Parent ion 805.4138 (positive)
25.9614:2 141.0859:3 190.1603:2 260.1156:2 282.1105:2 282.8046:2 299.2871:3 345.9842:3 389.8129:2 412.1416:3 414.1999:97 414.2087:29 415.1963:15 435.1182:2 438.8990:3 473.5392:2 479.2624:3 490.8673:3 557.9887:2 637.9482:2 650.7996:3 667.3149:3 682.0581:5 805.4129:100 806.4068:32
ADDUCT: [2M+Na]+
NEUTRAL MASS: 391.2121
FORMULA: C21H25N7O
PRECURSOR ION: C42H50N14NaO2+
FRAGMENTS: 414.1999 C21H25N7NaO+
SMILES: CC1(C)CN(C(=O)c2nc3n(n2)CCCN3)C1c1nccn1Cc1ccccc1
INSTRUMENT: Bruker timsTOF Pro 2
COLLISION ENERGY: 20 eV
CCS: 280.9
